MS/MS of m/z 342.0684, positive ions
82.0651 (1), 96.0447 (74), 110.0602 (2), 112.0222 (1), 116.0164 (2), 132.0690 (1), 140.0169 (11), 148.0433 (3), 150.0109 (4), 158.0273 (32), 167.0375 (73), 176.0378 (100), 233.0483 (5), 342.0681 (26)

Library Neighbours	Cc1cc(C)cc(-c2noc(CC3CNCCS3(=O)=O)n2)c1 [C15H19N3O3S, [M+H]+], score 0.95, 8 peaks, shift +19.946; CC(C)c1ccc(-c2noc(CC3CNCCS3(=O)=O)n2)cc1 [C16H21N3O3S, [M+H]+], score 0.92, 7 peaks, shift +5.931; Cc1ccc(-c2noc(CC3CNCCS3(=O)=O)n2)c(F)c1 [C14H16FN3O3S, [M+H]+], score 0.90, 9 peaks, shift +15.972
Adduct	[M+H]+
Formula	C14H16ClN3O3S
Groups	sulfone; secondary amine; benzene ring; aryl chloride
Smiles	Cc1ccc(Cl)cc1-c1noc(CC2CNCCS2(=O)=O)n1
Instrument	Bruker timsTOF Pro 2
Collision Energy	20 eV
Ccs	176.2
